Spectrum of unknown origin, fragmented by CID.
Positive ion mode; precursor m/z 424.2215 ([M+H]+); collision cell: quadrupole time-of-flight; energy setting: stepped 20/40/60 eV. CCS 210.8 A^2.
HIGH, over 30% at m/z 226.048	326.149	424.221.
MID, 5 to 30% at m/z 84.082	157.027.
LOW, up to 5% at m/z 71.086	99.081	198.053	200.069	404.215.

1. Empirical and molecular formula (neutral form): C22H28F3N3O2
2. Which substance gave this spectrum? N-[1-(2-ethylbutanoyl)piperidin-4-yl]-1-methyl-5-(trifluoromethyl)-1H-indole-2-carboxamide
3. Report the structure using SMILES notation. n1(C)c(C(=O)NC2CCN(C(=O)C(CC)CC)CC2)cc2cc(C(F)(F)F)ccc21
